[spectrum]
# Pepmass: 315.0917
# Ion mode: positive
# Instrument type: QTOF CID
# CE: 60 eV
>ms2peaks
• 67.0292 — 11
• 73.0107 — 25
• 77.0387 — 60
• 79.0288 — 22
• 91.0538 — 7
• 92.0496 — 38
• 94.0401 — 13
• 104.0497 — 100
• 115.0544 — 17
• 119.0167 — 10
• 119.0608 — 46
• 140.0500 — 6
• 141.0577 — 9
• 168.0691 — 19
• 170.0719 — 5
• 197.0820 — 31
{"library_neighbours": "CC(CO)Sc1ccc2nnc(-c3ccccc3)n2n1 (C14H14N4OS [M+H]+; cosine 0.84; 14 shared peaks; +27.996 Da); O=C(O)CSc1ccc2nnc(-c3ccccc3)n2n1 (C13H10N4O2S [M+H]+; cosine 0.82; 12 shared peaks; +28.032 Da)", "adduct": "[M+H]+", "formula": "C15H14N4O2S", "fragments": "197.0820 C11H9N4+; 119.0167 C4H7O2S+; 77.0387 C6H5+; 73.0107 C3H5S+", "diagnostic_ions": "77.0387 = phenyl", "smiles": "CC(CSc1ccc2nnc(-c3ccccc3)n2n1)C(=O)O"}
